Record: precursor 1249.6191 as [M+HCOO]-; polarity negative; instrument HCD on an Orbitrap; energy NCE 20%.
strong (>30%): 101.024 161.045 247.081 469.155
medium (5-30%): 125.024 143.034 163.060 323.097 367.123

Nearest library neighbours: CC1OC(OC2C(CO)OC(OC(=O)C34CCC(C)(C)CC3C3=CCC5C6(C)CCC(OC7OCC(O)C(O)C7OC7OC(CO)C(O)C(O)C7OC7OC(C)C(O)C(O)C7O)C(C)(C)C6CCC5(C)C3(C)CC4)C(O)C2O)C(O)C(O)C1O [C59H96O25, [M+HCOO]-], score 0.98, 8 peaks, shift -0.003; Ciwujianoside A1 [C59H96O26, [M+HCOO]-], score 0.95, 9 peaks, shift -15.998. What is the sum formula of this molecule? C59H96O25. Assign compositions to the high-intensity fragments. 469.155 C18H29O14-, 367.123 C14H23O11-, 323.097 C12H19O10-, 247.081 C10H15O7-, 163.060 C6H11O5-, 161.045 C6H9O5-, 125.024 C6H5O3-, 101.024 C4H5O3-. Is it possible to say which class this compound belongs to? Lipids and lipid-like molecules > Prenol lipids. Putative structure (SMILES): CC1OC(OC2C(CO)OC(OCC3OC(OC(=O)C45CCC(C)(C)CC4C4=CCC6C7(C)CCC(OC8OCC(O)C(O)C8OC8OC(C)C(O)C(O)C8O)C(C)(C)C7CCC6(C)C4(C)CC5)C(O)C(O)C3O)C(O)C2O)C(O)C(O)C1O. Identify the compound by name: Hederasaponin B.
